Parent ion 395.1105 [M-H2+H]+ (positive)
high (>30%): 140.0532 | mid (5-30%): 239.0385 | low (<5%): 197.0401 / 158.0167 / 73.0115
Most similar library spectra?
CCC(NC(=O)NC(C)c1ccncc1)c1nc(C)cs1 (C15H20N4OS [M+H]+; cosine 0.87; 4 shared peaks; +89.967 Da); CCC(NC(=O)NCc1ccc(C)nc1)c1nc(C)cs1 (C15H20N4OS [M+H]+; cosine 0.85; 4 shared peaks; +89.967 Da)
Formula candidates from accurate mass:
C18H22ClFN4OS (+0.5 ppm), C12H22Cl2F4N6 (-7.7 ppm), C22H16N6S (+8.0 ppm); 175 CHNOPSFCl formulas within 10 ppm
Which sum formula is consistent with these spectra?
C18H22ClFN4OS
Peak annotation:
140.0532 C7H10NS+
Can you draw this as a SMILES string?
Cc1cnc(C(C)(C)NC(=O)NC2CCN(c3ccc(Cl)c(F)c3)C2)s1
MS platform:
Bruker timsTOF Pro 2
Which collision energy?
40 eV
CCS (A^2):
179.8
